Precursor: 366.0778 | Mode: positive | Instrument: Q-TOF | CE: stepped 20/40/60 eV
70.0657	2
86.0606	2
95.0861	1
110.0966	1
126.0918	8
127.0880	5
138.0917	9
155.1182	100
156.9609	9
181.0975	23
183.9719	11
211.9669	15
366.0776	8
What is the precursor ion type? [M+H]+
Possible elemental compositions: C17H17Cl2N3O2 (+2.0 ppm), C9H11F3N9O2P (-5.5 ppm), C14H21FNO3PS2 (+5.7 ppm), C19H13FN3O2P (-6.6 ppm), C12H13F2N3O8 (+9.5 ppm); 129 CHNOPSFCl formulas within 10 ppm
From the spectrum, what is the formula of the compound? C17H17Cl2N3O2
Note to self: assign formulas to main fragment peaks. 211.9669 C9H4Cl2NO+; 181.0975 C9H13N2O2+; 155.1182 C8H15N2O+
What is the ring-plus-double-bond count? 10
Tentative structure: O=C(c1[nH]c2ccc(Cl)cc2c1Cl)N1CCC(N2CCCC2=O)C1
